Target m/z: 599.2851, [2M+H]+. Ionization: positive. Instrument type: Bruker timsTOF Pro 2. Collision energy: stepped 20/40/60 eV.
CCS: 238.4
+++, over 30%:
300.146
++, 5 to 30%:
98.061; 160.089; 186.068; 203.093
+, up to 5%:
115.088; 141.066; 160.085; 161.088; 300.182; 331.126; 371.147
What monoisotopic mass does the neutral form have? 299.1382. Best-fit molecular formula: C15H17N5O2. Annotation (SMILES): CN1CC(NC(=O)Nc2cnn(-c3ccccc3)c2)CC1=O.
